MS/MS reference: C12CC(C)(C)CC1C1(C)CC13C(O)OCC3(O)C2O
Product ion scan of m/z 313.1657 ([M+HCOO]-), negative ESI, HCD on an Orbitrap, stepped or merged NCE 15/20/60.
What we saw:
+++ (30-100%): 44.998 [CHO2-]. ++ (5-30%): 313.164, 267.159.
